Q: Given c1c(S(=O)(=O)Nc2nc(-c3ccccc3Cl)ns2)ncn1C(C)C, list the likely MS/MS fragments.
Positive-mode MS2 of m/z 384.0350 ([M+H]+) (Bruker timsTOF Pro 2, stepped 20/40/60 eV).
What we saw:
large	384.036,173.038,212.005,130.991
medium	169.983,341.989,138.011,168.975,109.077,191.049
small	204.986,87.002,137.003,70.066
Ion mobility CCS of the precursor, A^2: 191.5
